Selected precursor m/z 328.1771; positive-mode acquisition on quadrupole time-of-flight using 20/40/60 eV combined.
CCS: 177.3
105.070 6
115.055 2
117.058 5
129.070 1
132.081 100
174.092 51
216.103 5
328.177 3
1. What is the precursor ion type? [M+H]+
2. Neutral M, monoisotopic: 327.1695
3. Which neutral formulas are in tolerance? C17H21N5O2 (+0.9 ppm), C11H26ClN5O4 (+7.6 ppm), C13H27ClFN3O3 (-8.2 ppm); 29 CHNOPSFCl formulas within 10 ppm
4. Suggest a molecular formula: C17H21N5O2
5. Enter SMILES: CC(=O)N1CCc2ccccc2C1CC(=O)NCc1cnnn1C
6. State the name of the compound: 2-(2-acetyl-1,2,3,4-tetrahydroisoquinolin-1-yl)-N-[(1-methyl-1H-1,2,3-triazol-5-yl)methyl]acetamide
